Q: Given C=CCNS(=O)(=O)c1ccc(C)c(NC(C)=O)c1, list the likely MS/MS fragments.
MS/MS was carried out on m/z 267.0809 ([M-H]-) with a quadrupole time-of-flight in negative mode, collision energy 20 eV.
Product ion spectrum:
strong (>30%): 225.0704 [C10H13N2O2S-] 267.0800 [C12H15N2O3S-]
medium (5-30%): 147.0685 [C9H9NO-] 203.1187
weak (<5%): 148.0768 [C9H10NO-] 193.0199 [C9H7NO2S-] 212.0334
Ion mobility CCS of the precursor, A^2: 168.2
